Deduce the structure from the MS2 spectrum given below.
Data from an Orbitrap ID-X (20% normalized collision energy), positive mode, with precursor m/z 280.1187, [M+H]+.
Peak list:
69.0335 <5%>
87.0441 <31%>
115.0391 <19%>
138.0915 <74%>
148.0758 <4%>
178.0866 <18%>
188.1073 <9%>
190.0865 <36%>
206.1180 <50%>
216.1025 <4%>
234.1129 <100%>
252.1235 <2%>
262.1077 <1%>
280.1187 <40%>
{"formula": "C14H17NO5", "smiles": "Cc1ccc(NC(=O)C2CCC(C(=O)O)O2)c(C)c1O"}
